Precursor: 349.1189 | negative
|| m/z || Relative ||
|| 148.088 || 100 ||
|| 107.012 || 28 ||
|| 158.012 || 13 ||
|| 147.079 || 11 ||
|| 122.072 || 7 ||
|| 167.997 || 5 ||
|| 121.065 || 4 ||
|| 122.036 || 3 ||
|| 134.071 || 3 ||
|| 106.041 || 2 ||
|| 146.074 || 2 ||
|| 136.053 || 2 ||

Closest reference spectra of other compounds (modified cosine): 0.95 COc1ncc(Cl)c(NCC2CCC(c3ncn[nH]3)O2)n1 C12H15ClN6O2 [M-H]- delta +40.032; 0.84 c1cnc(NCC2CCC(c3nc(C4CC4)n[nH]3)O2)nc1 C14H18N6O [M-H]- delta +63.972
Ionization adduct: [M-H]-
Molecular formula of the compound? C15H19ClN6O2
Which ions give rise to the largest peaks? 158.012 C5H5ClN3O-; 148.088 C8H10N3-; 122.072 C6H8N3-
Determine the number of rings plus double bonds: 9
Annotation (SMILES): COc1ncc(Cl)c(NCC2CCC(c3nc(C4CC4)n[nH]3)O2)n1
Instrument: Bruker timsTOF Pro 2
Energy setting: 60 eV
CCS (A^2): 207.7
